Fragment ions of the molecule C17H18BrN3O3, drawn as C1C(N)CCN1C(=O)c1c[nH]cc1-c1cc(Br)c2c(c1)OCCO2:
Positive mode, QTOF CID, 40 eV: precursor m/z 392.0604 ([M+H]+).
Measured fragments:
70.065 3 C4H8N+
87.092 12 C4H11N2+
171.032 7
199.027 4
227.059 100
305.976 12 C13H9BrNO3+
Collision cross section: 184.8
